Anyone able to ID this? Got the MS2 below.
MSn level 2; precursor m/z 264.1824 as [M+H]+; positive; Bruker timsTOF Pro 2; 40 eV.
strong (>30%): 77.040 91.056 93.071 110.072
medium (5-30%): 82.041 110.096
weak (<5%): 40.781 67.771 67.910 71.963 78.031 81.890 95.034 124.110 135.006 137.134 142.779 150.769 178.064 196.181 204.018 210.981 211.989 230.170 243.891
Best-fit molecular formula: C13H21N5O. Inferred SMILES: CCn1ncc(CNC(=O)C2CC3CC(N)C3C2)n1.
